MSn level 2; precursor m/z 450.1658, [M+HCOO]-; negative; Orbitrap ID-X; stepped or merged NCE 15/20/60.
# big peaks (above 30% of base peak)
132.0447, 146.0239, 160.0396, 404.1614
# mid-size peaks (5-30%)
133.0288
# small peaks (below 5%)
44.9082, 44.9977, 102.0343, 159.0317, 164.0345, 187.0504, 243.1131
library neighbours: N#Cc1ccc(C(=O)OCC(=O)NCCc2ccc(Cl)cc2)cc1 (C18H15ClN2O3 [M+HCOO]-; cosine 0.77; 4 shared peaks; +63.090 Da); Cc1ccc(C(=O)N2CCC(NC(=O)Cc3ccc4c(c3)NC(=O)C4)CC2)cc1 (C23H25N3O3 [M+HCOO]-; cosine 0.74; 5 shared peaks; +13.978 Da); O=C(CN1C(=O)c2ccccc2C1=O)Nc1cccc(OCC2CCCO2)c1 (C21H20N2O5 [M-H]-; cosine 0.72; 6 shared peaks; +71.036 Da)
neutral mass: 405.1689
formula: C23H23N3O4
fragments: 404.1614 C23H22N3O4-, 146.0239 C8H4NO2-, 132.0447 C8H6NO-
groups: amide, lactam, imide, benzene ring
smiles: CC(C)CN1C(=O)CCc2cc(NC(=O)CN3C(=O)c4ccccc4C3=O)ccc21
